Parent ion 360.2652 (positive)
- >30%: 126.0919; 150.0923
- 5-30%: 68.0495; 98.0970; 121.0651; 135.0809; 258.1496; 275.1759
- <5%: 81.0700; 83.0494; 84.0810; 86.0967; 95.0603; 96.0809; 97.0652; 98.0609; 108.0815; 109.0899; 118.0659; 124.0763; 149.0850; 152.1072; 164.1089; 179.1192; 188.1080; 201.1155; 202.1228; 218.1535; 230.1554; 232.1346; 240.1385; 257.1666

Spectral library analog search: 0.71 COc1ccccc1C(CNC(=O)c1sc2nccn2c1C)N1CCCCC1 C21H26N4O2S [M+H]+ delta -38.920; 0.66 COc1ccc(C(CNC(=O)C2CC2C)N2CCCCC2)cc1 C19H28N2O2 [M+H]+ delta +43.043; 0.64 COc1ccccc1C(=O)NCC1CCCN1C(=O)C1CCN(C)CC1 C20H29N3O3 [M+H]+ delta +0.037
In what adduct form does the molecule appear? [M+H]+
Candidate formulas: C18H34FN3O3 (-1.4 ppm), C21H33N3O2 (+1.8 ppm), C11H31F2N9O2 (+2.9 ppm), C16H33F4N3O (+5.4 ppm), C19H32F3N3 (+8.6 ppm); 15 CHNOPSFCl formulas within 10 ppm
Write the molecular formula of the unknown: C21H33N3O2
Any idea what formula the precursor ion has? C21H34N3O2+
Peak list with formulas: 275.1759 C16H23N2O2+, 150.0923 C9H12NO+, 126.0919 C7H12NO+
Structural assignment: COc1ccccc1C(CNC(=O)C(C)C1CCNC1)N1CCCCC1
Give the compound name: N-[2-(2-methoxyphenyl)-2-(piperidin-1-yl)ethyl]-2-(pyrrolidin-3-yl)propanamide
Which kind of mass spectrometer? Bruker timsTOF Pro 2
Energy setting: 40 eV
CCS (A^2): 189.8
